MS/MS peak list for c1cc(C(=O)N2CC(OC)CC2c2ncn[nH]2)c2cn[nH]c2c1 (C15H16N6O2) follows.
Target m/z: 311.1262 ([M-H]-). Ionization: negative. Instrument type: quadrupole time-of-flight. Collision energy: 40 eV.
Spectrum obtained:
Product m/z;Intensity;label
117.0449;100;C7H5N2-
160.0508;93;C8H6N3O-
142.0405;50;C8H4N3-
118.0408;49;C6H4N3-
133.0508;34;C6H5N4-
106.0404;26;C5H4N3-
108.0566;17;C5H6N3-
161.0496;11;
123.0444;9;
135.0658;7;C6H7N4-
81.0327;7;C5H5O-
172.0497;6;C9H6N3O-
107.0489;6;
107.0376;4;C4H3N4-
170.0345;4;C9H4N3O-
120.0580;3;C6H6N3-
